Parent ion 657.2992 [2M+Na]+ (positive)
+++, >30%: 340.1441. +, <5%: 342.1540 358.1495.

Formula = C17H20FN3O2
Instrument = Bruker timsTOF Pro 2
Collision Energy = 40 eV
Ccs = 254.4
